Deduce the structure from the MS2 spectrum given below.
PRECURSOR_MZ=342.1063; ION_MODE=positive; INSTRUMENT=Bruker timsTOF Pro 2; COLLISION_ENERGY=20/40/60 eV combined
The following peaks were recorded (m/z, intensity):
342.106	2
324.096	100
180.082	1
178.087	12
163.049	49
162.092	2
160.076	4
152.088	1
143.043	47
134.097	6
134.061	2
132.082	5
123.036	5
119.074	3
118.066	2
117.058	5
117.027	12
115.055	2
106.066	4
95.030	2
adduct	[M+H]+
fragments	324.096 C15H13F3N3O2+, 178.087 C10H12NO2+, 163.049 C6H6F3N2+, 134.097 C9H12N+
neutral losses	H2O (water) to 324.096
formula	C15H14F3N3O3
rdbe	9
name	2-methyl-5-{2-[3-(trifluoromethyl)-1H-pyrazol-1-yl]propanamido}benzoic acid
smiles	Cc1ccc(NC(=O)C(C)n2ccc(C(F)(F)F)n2)cc1C(=O)O
